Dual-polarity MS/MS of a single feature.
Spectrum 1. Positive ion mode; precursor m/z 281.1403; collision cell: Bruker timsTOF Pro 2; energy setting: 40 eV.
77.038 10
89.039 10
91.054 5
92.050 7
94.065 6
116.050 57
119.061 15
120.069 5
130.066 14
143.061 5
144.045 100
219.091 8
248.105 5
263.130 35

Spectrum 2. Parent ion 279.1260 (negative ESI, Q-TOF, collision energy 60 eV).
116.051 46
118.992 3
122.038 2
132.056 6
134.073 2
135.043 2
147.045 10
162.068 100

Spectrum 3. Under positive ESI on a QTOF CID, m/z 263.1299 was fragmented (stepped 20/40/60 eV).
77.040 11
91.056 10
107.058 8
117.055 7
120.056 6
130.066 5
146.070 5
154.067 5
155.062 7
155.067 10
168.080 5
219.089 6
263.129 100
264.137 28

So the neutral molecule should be 280.1330 from 281.1403 as [M+H]+, 280.1333 from 279.1260 as [M-H]-, 280.1332 from 263.1299 as [M+H-H2O]+.
{"formula": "C16H16N4O", "fragments": "from the [M+H-H2O]+ precursor, 120.056 C6H6N3+; 91.056 C7H7+; 77.040 C6H5+", "smiles": "Cc1ccc(C(=O)Nc2[nH]nc(C3CC3)c2C)cc1C#N"}
